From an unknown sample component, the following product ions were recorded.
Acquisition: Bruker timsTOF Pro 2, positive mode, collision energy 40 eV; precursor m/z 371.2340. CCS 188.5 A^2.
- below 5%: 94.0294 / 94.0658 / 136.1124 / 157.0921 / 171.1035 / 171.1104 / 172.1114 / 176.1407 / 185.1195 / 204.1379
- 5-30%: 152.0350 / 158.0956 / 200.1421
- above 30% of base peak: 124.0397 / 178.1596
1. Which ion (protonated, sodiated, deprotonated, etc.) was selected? [M+H]+
2. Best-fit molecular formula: C22H30N2O3
3. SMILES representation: CC(C)Oc1ncccc1OCC(=O)Nc1c(C(C)C)cccc1C(C)C
